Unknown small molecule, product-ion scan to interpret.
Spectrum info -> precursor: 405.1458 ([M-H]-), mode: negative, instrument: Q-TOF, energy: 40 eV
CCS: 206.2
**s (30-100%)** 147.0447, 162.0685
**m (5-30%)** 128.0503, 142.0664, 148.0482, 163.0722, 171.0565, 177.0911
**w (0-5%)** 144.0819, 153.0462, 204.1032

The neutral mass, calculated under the [M-H]- assumption, is 405.1458 + 1.0073 = 406.1531 Da.
159 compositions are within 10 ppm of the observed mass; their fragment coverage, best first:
C14H24FN6O5P +0.2 ppm, 100%
C23H22N2O5 +0.5 ppm, 100%
C16H22N8O3S -1.2 ppm, 100%
C20H23FN2O6 -2.3 ppm, 100%
Result: C23H22N2O5 (+0.5 ppm, RDBE 14). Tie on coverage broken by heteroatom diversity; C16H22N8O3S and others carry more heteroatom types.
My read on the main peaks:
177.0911 C11H13O2-, loss of C12H8N2O3
171.0565 C10H7N2O-, loss of C13H14O4
162.0685 C10H10O2-, loss of C13H11N2O3
147.0447 C9H7O2-, loss of C14H14N2O3
142.0664 C10H8N-, loss of C13H13NO5
128.0503 C9H6N-, loss of C14H15NO5
On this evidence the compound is 2-[6,7-dimethoxy-2-(quinoline-2-carbonyl)-1,2,3,4-tetrahydroisoquinolin-1-yl]acetic acid (C23H22N2O5), SMILES COc1cc2c(cc1OC)C(CC(=O)O)N(C(=O)c1ccc3ccccc3n1)CC2.
